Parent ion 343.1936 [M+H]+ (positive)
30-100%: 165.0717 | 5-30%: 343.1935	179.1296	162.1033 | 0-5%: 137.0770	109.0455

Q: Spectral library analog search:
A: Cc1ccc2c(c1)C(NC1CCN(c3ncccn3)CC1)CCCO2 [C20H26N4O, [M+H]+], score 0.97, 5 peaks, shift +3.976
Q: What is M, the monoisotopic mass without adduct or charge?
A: 342.1856
Q: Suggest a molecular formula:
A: C19H23FN4O
Q: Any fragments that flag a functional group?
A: 109.0455 = fluorobenzyl
Q: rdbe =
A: 10
Q: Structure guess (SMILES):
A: Fc1ccc2c(c1)C(NC1CCN(c3ncccn3)CC1)CCCO2
Q: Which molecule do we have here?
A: N-(7-fluoro-2,3,4,5-tetrahydro-1-benzoxepin-5-yl)-1-(pyrimidin-2-yl)piperidin-4-amine
Q: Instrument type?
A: Bruker timsTOF Pro 2
Q: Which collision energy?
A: 20 eV
Q: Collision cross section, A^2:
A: 179.1
